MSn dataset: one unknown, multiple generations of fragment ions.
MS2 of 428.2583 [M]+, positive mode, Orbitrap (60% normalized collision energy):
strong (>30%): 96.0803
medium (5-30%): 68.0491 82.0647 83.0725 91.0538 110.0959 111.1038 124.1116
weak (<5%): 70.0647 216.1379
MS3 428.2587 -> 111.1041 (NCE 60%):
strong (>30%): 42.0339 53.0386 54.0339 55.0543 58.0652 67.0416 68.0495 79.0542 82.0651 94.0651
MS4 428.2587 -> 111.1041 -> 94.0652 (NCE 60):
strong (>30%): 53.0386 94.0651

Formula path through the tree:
C29H34NO2+ -(C22H21O2)-> C7H13N+ -(CH5)-> C6H8N+
FORMULA: C29H34NO2+
SMILES: OC(c1ccccc1)(c1ccccc1)C12CC[N+](CCOCc3ccccc3)(CC1)CC2
NAME: Umeclidinium
